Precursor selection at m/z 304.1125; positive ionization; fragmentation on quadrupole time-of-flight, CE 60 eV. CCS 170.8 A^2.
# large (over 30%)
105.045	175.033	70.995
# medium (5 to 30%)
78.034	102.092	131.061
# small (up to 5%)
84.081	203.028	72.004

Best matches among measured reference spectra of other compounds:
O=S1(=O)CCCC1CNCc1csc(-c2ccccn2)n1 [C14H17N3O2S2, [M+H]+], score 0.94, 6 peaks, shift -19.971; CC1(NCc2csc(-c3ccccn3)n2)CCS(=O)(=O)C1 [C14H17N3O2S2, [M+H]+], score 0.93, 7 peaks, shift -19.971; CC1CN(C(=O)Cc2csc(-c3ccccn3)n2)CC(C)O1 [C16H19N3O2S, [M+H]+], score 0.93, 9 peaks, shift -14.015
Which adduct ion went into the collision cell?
[M+H]+
Neutral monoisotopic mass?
303.1041
Formula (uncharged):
C15H17N3O2S
Identify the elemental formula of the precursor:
C15H18N3O2S+
Q: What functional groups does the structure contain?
amide; pyridine; morpholine; thiazole
Write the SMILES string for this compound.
CC1CN(C(=O)Cc2csc(-c3ccccn3)n2)CCO1
